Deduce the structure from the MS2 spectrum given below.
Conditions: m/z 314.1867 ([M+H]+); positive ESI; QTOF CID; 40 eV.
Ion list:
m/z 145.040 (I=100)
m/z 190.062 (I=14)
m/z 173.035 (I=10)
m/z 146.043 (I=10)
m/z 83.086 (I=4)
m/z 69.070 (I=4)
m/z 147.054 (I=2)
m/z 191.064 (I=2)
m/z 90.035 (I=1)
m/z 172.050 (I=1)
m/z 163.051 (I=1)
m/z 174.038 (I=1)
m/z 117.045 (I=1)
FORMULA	C18H23N3O2
GROUPS	amide, benzene ring, pyrimidine
SMILES	CCCC1CCC(NC(=O)c2nc3ccccc3c(=O)[nH]2)CC1
NAME	4-oxo-N-(4-propylcyclohexyl)-3,4-dihydroquinazoline-2-carboxamide
